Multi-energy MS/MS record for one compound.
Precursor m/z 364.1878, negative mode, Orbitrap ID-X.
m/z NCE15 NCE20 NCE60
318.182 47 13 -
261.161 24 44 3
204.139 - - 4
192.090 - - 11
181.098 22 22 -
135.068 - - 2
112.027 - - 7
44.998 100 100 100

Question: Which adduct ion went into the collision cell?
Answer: [M+HCOO]-
Question: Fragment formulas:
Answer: 318.182 C17H24N3O3-, 261.161 C15H21N2O2-, 192.090 C10H12N2O2-, 181.098 C9H13N2O2-
Question: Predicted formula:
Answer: C17H25N3O3
Question: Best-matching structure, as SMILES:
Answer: CCc1cc(C(=O)N(CC(=O)NC)CC2CCC2)cn(C)c1=O
